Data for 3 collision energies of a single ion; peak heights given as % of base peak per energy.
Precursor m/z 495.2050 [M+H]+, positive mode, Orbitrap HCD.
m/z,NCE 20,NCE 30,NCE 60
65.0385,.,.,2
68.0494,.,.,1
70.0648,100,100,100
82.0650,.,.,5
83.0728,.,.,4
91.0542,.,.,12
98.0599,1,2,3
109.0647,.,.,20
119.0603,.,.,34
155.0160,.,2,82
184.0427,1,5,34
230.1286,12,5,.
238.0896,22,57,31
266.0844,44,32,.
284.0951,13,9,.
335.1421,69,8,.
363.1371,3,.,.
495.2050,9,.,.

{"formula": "C26H30N4O4S", "smiles": "Cc1ccc(S(=O)(=O)N2CCCC(C(=O)N3CCCC3c3nc(-c4ccccc4C)no3)C2)cc1", "name": "1-(4-METHYLBENZENESULFONYL)-3-{2-[3-(2-METHYLPHENYL)-1,2,4-OXADIAZOL-5-YL]PYRROLIDINE-1-CARBONYL}PIPERIDINE"}
